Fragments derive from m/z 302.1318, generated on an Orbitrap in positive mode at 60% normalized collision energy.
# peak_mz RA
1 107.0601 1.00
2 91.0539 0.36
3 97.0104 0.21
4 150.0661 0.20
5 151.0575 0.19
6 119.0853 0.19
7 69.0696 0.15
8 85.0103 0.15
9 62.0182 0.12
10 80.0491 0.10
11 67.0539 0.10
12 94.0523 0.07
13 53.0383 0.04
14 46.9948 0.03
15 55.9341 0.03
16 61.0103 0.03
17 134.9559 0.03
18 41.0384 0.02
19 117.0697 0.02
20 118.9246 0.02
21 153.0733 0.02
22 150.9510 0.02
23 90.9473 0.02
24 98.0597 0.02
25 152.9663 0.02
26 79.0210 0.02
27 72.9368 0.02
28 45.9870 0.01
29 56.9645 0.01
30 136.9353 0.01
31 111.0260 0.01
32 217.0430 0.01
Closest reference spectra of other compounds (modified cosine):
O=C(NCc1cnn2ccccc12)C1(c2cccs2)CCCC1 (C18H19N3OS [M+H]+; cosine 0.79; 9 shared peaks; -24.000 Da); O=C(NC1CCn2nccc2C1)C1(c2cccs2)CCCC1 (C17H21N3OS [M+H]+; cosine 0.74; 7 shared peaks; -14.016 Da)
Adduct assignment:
[M+H]+
Mass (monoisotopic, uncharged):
301.1249
Possible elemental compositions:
C16H19N3OS (-1.2 ppm), C8H21ClFN7S (-2.1 ppm), C11H22F2NO4P (-3.1 ppm), C13H20FN3O2S (-5.0 ppm); 15 CHNOPSFCl formulas within 5 ppm
Based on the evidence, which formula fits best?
C16H19N3OS
Formula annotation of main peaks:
151.0575 C9H11S+, 150.0661 C7H8N3O+, 107.0601 C6H7N2+, 97.0104 C5H5S+, 85.0103 C4H5S+, 80.0491 C5H6N+, 69.0696 C5H9+, 67.0539 C5H7+
Inferred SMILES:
O=C(NCCc1cncnc1)C1(c2cccs2)CCCC1
